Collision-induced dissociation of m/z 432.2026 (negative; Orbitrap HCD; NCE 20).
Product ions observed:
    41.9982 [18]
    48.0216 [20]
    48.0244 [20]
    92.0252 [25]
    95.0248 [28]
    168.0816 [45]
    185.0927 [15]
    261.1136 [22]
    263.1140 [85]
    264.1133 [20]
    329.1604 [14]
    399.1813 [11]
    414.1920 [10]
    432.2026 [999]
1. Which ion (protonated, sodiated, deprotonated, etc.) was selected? [M-H]-
2. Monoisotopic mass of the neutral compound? 433.2114
3. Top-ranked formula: C24H27N5O3
4. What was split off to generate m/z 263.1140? C12H11N
5. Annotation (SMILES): c1ccc(N(c2ccccc2)c2ncc(C(=O)NCCCCCCC(=O)NO)cn2)cc1
